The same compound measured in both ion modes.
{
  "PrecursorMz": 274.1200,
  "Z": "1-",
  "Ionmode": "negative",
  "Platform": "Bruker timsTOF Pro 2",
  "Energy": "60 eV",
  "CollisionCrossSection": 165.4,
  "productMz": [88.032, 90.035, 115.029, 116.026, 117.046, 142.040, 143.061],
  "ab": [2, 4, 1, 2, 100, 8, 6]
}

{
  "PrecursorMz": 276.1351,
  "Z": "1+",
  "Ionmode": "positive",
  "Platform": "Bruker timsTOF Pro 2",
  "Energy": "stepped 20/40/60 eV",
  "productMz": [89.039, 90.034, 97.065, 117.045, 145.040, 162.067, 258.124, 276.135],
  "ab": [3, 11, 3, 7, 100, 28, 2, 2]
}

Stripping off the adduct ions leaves 275.1273 from 274.1200 as [M-H]-, 275.1278 from 276.1351 as [M+H]+.
1. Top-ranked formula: C14H17N3O3
2. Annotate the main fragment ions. from the [M-H]- precursor, 142.040 C8H4N3-, 117.046 C7H5N2-, 90.035 C6H4N-
3. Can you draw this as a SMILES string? O=C(NC1(CO)CCOCC1)c1n[nH]c2ccccc12
